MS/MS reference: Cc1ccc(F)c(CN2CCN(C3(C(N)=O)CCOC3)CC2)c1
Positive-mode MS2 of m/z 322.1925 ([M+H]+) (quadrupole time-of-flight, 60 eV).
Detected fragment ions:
[77.0395 [12], 84.0689 [4] = C4H8N2+, 97.0453 [4] = C6H6F+, 103.0549 [18], 112.0763 [13] = C6H10NO+, 123.0609 [100] = C8H8F+, 125.1078 [4] = C7H13N2+, 154.1103 [5] = C8H14N2O+]
Collision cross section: 171.9
